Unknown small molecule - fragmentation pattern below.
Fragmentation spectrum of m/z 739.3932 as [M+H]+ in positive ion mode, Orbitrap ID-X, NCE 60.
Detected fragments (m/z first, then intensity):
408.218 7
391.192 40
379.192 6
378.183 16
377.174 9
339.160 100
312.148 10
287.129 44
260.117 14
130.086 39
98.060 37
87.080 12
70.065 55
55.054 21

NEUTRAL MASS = 738.3853
PRECURSOR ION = C40H51N8O6+
FRAGMENTS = 391.192 C26H23N4+, 339.160 C22H19N4+, 287.129 C18H15N4+, 130.086 C6H12NO2+, 98.060 C5H8NO+, 87.080 C5H11O+, 70.065 C4H8N+, 55.054 C4H7+
DIAGNOSTIC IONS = 70.065 = pyrrolinium (proline/pyrrolidine immonium)
FORMULA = C40H50N8O6
RDBE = 20
CLASS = Carboxylic acids and derivatives / Amino acids, peptides, and analogues
GROUPS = amide; methoxy; carbamate; benzene ring; pyrrolidine; imidazole
NAME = Daclatasvir
SMILES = COC(=O)NC(C(=O)N1CCCC1c1ncc(-c2ccc(-c3ccc(-c4cnc(C5CCCN5C(=O)C(NC(=O)OC)C(C)C)[nH]4)cc3)cc2)[nH]1)C(C)C
